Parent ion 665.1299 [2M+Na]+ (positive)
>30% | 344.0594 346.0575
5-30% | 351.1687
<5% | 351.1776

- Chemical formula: C15H16ClN3OS
- Compound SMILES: O=C(NCCc1nccs1)N1CCc2cc(Cl)ccc2C1
- Instrument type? Bruker timsTOF Pro 2
- CE: 20/40/60 eV combined
- Collision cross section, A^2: 245.6
